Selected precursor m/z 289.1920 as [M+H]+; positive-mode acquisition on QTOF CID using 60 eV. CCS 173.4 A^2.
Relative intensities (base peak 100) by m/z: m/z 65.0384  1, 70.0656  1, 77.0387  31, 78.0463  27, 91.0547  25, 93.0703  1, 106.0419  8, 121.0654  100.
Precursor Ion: C17H25N2O2+
Formula: C17H24N2O2
Groups: amide; methoxy; primary amine; benzene ring
Smiles: COc1ccc(CN(C(=O)CC2(N)CCC2)C2CC2)cc1
